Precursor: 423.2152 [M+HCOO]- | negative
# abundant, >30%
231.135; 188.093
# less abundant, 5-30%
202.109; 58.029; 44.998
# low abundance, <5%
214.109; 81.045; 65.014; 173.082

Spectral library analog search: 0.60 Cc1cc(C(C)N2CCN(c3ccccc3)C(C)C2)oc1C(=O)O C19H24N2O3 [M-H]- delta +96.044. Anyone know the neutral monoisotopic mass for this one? 378.2168. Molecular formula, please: C21H26N6O. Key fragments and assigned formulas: 231.135 C11H15N6-; 214.109 C11H12N5-; 58.029 C2H4NO-. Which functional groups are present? amide; benzene ring; imidazole; pyrimidine. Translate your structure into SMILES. Cc1nc(NCCNC(=O)CCCc2ccccc2)cc(-n2ccnc2C)n1. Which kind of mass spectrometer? Orbitrap ID-X. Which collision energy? 60% (normalized).
